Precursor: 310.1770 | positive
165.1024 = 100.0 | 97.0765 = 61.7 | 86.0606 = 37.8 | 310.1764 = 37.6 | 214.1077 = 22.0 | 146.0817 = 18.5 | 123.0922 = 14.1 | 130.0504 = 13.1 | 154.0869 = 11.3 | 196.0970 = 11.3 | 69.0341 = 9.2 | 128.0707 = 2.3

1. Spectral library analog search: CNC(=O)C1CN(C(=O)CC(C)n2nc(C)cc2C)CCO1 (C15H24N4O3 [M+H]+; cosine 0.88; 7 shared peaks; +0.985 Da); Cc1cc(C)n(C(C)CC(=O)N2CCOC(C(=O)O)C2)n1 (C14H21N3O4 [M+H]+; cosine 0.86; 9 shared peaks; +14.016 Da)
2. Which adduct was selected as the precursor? [M+H]+
3. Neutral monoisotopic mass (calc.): 309.1689
4. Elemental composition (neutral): C15H23N3O4
5. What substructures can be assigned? carboxylic acid; amide; morpholine; pyrazole
6. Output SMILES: Cc1cc(C)n(C(C)CC(=O)N2CCOCC2CC(=O)O)n1
7. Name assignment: 2-{4-[3-(3,5-dimethyl-1H-pyrazol-1-yl)butanoyl]morpholin-3-yl}acetic acid
8. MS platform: Bruker timsTOF Pro 2
9. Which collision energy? stepped 20/40/60 eV
10. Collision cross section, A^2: 171.9
